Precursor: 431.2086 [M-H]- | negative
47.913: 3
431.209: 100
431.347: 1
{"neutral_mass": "432.2161", "formula": "C25H28N4O3", "rdbe": "14", "instrument": "Orbitrap ID-X", "collision_energy": "20% (normalized)"}
